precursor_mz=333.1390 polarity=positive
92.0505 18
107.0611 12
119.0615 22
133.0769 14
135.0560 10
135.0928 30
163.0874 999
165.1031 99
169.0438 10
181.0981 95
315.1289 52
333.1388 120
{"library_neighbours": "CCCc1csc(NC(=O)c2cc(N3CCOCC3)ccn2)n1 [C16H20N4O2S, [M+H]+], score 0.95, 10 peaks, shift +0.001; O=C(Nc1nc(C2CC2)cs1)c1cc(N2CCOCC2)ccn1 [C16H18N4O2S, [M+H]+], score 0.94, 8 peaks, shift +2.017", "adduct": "[M+H]+", "formula": "C16H20N4O2S", "rdbe": "9", "smiles": "CCc1nc(NC(=O)c2cc(N3CCOCC3)ccn2)sc1C", "instrument": "Bruker timsTOF Pro 2", "collision_energy": "40 eV", "ccs": "183.3"}
